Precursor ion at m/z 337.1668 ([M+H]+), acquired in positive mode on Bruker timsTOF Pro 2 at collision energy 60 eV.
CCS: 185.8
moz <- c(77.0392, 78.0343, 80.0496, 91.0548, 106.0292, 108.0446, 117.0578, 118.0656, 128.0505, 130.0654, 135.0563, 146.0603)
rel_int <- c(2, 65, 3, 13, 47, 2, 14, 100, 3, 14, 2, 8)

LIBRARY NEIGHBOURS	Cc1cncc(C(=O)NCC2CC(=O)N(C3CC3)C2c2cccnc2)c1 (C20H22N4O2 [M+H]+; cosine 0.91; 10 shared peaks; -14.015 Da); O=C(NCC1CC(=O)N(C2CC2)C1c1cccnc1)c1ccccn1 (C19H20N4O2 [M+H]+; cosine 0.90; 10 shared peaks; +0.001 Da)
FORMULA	C19H20N4O2
FRAGMENTS	146.0603 C9H8NO+; 130.0654 C9H8N+; 128.0505 C9H6N+; 118.0656 C8H8N+; 117.0578 C8H7N+; 106.0292 C6H4NO+; 78.0343 C5H4N+
SMILES	O=C(NCC1CC(=O)N(C2CC2)C1c1cccnc1)c1cccnc1
